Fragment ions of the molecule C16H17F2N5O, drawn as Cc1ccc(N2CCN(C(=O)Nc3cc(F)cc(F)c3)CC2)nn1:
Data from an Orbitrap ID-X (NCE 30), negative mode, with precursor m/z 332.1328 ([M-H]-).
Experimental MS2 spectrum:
108.056,54  128.031,19  154.010,5  177.113,100  332.131,3
